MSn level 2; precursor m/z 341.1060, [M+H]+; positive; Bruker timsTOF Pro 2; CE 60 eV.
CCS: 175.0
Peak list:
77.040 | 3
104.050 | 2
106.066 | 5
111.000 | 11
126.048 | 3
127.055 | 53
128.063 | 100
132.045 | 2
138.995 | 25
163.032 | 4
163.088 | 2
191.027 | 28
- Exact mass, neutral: 340.0979
- Formula, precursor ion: C19H18ClN2O2+
- Fragmentation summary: 191.027 C11H8ClO+, 128.063 C10H8+, 127.055 C10H7+, 111.000 C6H4Cl+, 106.066 C7H8N+
- Assign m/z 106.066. C7H8N+
- Neutral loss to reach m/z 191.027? C8H10N2O
- Which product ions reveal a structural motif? 77.040 = phenyl
- Suggest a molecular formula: C19H17ClN2O2
- Calculate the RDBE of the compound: 12
- What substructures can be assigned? amide, aniline nitrogen, benzene ring, furan, aryl chloride
- What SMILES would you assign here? CNC(=O)c1cccc(NCc2ccc(-c3ccccc3Cl)o2)c1
